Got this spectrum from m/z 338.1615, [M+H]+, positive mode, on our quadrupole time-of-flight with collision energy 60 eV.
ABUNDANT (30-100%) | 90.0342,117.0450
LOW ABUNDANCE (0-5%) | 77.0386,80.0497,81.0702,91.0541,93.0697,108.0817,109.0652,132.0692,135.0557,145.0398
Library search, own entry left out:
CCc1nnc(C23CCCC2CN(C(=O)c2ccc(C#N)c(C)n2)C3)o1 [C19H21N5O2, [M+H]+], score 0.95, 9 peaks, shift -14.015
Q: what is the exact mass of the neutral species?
337.1539
Candidate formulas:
C18H19N5O2 (+1.0 ppm), C17H23NO6 (+5.0 ppm), C12H23F4NO5 (+8.9 ppm), C13H17F2N9 (-9.7 ppm); 38 CHNOPSFCl formulas within 10 ppm
Elemental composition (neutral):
C18H19N5O2
Major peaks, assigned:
135.0557 C7H7N2O+; 117.0450 C7H5N2+; 108.0817 C7H10N+; 90.0342 C6H4N+
Annotated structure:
Cc1nnc(C23CCCC2CN(C(=O)c2cc(C)c(C#N)cn2)C3)o1
